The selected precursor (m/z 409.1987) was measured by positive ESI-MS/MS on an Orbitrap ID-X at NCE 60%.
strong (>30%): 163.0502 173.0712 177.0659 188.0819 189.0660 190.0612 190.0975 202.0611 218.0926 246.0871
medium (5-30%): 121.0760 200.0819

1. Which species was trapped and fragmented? [M+H]+
2. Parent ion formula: C21H25N6O3+
3. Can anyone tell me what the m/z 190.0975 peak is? C10H12N3O+
4. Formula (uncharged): C21H24N6O3
5. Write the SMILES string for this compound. Cc1oc2ncnc(N3CCOCC3)c2c1C(=O)N1CCN(c2ccccn2)CC1
6. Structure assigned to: 4-{6-METHYL-5-[4-(PYRIDIN-2-YL)PIPERAZINE-1-CARBONYL]FURO[2,3-D]PYRIMIDIN-4-YL}MORPHOLINE
